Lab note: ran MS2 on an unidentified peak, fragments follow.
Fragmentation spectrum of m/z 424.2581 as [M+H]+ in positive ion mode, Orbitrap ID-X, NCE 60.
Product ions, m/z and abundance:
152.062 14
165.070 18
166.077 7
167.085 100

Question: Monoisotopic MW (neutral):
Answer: 423.2522
Question: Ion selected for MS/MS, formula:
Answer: C25H34N3O3+
Question: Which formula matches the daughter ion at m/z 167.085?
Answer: C13H11+
Question: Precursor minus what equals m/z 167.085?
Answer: C12H23N3O3
Question: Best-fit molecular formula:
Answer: C25H33N3O3
Question: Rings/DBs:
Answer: 11
Question: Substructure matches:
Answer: ester, methoxy, tertiary amine, urea, benzene ring, piperazine
Question: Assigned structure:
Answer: CCC(C)C(NC(=O)N1CCN(C(c2ccccc2)c2ccccc2)CC1)C(=O)OC
